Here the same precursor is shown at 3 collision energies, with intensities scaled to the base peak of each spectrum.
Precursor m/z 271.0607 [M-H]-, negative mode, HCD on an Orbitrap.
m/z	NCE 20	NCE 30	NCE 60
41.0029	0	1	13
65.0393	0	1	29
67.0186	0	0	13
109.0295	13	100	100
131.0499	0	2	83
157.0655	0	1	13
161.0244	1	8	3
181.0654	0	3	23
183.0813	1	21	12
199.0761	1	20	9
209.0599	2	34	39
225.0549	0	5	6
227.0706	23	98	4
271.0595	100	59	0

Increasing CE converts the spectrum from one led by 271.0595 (C15H11O5-) to one led by 109.0295 (C6H5O2-).
Major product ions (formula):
227.0706 C14H11O3-; 209.0599 C14H9O2-; 199.0761 C13H11O2-; 183.0813 C13H11O-; 181.0654 C13H9O-; 131.0499 C9H7O-; 109.0295 C6H5O2-; 65.0393 C5H5-
Proposed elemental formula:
C15H12O5
Structure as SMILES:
Cc1cc(O)c2c(c1)C(=O)OC2c1c(O)cccc1O
